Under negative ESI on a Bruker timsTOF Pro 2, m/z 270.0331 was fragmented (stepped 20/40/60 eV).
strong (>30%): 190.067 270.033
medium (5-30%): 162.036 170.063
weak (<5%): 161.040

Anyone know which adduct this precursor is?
[M-H]-
MONOISOTOPIC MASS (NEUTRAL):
271.0411
Neutral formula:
C12H11ClFNO3
Top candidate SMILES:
c1c(F)ccc(C(=O)N2CCCC2C(=O)O)c1Cl
